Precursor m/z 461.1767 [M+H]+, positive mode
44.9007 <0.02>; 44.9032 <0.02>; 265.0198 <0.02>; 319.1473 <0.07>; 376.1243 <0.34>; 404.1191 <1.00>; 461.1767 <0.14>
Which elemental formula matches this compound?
C23H29ClN4O2S
Major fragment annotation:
404.1191 C20H23ClN3O2S+, 376.1243 C19H23ClN3OS+, 319.1473 C17H23N2O2S+
Propose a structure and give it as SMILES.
Cc1ncc(Cl)cc1NCc1ccc(C(=O)NC(CC2CCCC2)C(=O)NC2CC2)s1
Instrument:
Orbitrap ID-X
Collision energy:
NCE 15%
